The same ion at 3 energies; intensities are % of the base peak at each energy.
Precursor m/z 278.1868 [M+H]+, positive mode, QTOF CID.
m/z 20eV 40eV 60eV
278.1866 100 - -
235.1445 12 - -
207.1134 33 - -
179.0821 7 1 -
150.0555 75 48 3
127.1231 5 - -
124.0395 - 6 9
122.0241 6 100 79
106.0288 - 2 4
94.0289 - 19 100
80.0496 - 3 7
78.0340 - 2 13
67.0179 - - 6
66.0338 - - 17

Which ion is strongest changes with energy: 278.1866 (C15H24N3O2+) at the low end, 94.0289 (C5H4NO+) at the high end.
fragments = 235.1445 C13H19N2O2+; 207.1134 C11H15N2O2+; 150.0555 C8H8NO2+; 122.0241 C6H4NO2+; 94.0289 C5H4NO+; 78.0340 C5H4N+; 66.0338 C4H4N+
formula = C15H23N3O2
smiles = CCOc1ncccc1C(=O)N1CCCN(CC)CC1
name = 1-(2-ethoxypyridine-3-carbonyl)-4-ethyl-1,4-diazepane
